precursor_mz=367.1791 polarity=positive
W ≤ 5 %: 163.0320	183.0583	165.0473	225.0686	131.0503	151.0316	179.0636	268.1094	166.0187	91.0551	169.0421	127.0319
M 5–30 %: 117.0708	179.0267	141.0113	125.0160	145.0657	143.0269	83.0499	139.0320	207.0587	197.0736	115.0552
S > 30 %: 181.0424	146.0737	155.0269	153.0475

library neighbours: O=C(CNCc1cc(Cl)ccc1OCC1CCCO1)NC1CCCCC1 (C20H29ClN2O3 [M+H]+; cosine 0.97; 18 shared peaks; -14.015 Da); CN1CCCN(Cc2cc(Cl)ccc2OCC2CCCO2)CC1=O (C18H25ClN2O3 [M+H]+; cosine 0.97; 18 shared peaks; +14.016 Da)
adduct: [M+H]+
formula: C19H27ClN2O3
fragments: 181.0424 C10H10ClO+; 155.0269 C8H8ClO+; 153.0475 C9H10Cl+
smiles: CCN1CCCN(Cc2cc(Cl)ccc2OCC2CCCO2)CC1=O
instrument: Bruker timsTOF Pro 2
collision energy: 40 eV
ccs: 183.3
